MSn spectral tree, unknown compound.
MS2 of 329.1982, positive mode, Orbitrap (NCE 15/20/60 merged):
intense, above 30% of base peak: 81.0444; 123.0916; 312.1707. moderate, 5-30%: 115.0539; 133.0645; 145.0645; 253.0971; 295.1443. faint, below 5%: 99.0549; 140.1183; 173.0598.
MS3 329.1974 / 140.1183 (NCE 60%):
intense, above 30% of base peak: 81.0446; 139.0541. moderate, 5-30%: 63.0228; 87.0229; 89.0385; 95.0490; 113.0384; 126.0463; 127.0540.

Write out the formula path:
C18H25N4O2+, minus C11H11NO2 gives C7H14N3+
{"adduct": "[M+H]+", "formula": "C18H24N4O2", "smiles": "COc1cccc2c1CCC2(N)C(=O)NCc1ccn(C(C)C)n1", "name": "1-amino-4-methoxy-N-{[1-(propan-2-yl)-1H-pyrazol-3-yl]methyl}-2,3-dihydro-1H-indene-1-carboxamide"}
